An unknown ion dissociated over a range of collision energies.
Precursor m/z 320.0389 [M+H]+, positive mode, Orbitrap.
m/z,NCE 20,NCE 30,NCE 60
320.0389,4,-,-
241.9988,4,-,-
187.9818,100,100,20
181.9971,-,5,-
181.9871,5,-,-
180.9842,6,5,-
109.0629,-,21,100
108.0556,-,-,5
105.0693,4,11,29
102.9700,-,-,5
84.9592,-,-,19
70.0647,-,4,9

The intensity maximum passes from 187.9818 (C5H7BrN3+) at low energy to 109.0629 (C5H7N3+) at high energy.
{"fragments": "187.9818 C5H7BrN3+; 109.0629 C5H7N3+; 105.0693 C8H9+", "formula": "C14H14BrN3O", "smiles": "C(C(=O)N1CCn2ncc(Br)c21)c1ccccc1C"}
